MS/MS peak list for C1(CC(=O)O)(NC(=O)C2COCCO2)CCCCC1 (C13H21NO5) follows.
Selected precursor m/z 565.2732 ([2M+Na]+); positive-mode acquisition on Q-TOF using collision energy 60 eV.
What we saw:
│ mz │ RelativeIntensity │
│ 154.048 │ 147 │
│ 155.032 │ 120 │
│ 162.087 │ 83 │
│ 162.092 │ 32 │
│ 294.132 │ 1000 │
